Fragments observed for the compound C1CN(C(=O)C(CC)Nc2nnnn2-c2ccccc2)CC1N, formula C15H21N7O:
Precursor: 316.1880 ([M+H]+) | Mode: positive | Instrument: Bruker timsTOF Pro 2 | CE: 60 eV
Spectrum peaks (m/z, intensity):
strong (>30%): 92.0504 93.0578 118.0529 132.0686 133.0654 158.0718
medium (5-30%): 77.0384 85.0402 105.0453 106.0525 107.0607 117.0456 119.0602 131.0609 132.0560 174.1029
CCS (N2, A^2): 176.2
